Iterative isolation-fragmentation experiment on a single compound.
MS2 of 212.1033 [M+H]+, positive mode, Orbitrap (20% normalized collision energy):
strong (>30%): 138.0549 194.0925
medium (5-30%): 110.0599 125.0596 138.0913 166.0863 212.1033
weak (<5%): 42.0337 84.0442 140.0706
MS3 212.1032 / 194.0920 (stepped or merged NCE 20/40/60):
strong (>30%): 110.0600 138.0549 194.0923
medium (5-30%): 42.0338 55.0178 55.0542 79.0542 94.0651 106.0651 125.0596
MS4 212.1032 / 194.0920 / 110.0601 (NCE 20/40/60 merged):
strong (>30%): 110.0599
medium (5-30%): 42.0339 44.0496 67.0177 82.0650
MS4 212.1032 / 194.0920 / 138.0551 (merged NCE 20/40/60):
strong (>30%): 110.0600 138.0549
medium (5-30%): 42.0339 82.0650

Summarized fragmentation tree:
C9H14N3O3+, minus H2O gives C9H12N3O2+, minus C2H4N2 gives C7H8NO2+
{"formula": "C9H13N3O3", "smiles": "Cn1cc(C2OCCCC2C(=O)O)nn1"}
